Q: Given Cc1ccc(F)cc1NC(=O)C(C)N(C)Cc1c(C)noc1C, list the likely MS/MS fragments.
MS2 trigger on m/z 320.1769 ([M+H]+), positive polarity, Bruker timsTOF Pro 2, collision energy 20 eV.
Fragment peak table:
abundant, > 30 %: [110.0605 [C6H8NO+] 211.1244 [C11H16FN2O+]]
less abundant, 5–30 %: [68.0495 [C4H6N+]]
low abundance, ≤ 5 %: [223.1238 [C12H16FN2O+] 320.1766 [C17H23FN3O2+]]
CCS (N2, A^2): 178.0
